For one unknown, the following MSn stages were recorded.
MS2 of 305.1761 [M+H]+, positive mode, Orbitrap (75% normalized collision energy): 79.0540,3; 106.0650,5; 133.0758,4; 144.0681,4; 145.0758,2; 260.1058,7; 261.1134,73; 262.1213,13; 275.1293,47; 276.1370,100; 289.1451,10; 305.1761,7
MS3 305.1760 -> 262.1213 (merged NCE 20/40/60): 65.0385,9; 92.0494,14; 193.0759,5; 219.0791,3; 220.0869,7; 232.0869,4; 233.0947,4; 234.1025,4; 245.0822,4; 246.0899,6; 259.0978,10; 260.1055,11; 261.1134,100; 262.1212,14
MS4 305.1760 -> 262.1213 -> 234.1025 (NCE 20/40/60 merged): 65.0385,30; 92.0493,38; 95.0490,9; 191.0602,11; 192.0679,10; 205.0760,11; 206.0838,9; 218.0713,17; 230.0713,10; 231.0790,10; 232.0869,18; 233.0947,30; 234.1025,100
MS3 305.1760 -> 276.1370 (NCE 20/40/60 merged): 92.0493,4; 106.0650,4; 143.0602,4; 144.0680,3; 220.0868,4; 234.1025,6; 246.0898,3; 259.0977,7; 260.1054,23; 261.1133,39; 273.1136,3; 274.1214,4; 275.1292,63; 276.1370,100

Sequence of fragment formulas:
C19H21N4+ -(C3H7)-> C16H14N4+ -(CH2N)-> C15H12N3+
C19H21N4+ -(C2H5)-> C17H16N4+
{"formula": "C19H20N4", "smiles": "CCCc1nc2c(C)cc(-c3nc4ccccc4n3C)cc2[nH]1"}
